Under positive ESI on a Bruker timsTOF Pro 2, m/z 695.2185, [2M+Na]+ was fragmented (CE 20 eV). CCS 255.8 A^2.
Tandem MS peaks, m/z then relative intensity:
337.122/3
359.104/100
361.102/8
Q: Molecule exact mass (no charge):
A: 336.1144
Q: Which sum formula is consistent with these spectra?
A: C16H20N2O4S
Q: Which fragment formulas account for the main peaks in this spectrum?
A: 359.104 C16H20N2NaO4S+
